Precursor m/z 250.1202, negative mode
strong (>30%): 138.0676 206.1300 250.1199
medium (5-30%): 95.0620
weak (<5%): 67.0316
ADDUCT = [M-H]-
CANDIDATE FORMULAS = C12H17N3O3 (+1.9 ppm), C9H18FN3O4 (-2.6 ppm), C10H22NO4P (-4.7 ppm), C7H18ClN7O (+5.3 ppm), C11H22ClNO3 (-5.4 ppm); 9 CHNOPSFCl formulas within 10 ppm
FORMULA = C12H17N3O3
FRAGMENTS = 206.1300 C11H16N3O-; 138.0676 C6H8N3O-; 95.0620 C5H7N2-
SMILES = CCn1cc(C(=O)N2CCC(C)(C(=O)O)C2)cn1
INSTRUMENT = Bruker timsTOF Pro 2
COLLISION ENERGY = 20 eV
CCS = 162.0
